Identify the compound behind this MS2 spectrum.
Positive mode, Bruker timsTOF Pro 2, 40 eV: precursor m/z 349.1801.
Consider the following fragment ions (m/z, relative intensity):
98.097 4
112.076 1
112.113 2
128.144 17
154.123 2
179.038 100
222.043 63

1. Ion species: [M+H]+
2. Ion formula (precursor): C18H26ClN4O+
3. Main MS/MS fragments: 222.043 C10H9ClN3O+; 179.038 C9H8ClN2+; 128.144 C8H18N+
4. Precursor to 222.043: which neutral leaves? C8H17N
5. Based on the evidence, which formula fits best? C18H25ClN4O
6. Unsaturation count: 8
7. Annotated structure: CC1CCN(C(=O)NCc2nc3cccc(Cl)c3n2C)CC1(C)C
8. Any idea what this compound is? N-[(7-chloro-1-methyl-1H-1,3-benzodiazol-2-yl)methyl]-3,3,4-trimethylpiperidine-1-carboxamide
